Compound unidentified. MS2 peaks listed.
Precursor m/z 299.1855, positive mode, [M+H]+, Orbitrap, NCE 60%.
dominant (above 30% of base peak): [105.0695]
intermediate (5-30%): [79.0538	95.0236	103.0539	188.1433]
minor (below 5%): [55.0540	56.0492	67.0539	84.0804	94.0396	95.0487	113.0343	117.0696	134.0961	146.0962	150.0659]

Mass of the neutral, [M+H]+ basis: 299.1855 - 1.0073 = 298.1782 Da
Formula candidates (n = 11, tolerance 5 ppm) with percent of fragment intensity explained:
C16H26O5 +0.7 ppm, 79%
C10H19FN10 +1.4 ppm, 92%
C17H30S2 -2.2 ppm, 77%
C17H22N4O -3.8 ppm, 99%
m/z 95.0236: C4H3N2O+ (C17H22N4O); unassigned (C10H19FN10).
Fragment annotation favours C17H22N4O, with a -3.8 ppm error and RDBE of 9.
Fragment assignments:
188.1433 C13H18N+, loss of C4H5N3O
105.0695 C8H9+, loss of C9H14N4O
103.0539 C8H7+, loss of C9H16N4O
95.0236 C4H3N2O+, loss of C13H20N2
79.0538 C6H7+, loss of C11H16N4O
Annotation: C(CN1CCC(NC(=O)c2ccn[nH]2)CC1)c1ccccc1, C17H22N4O
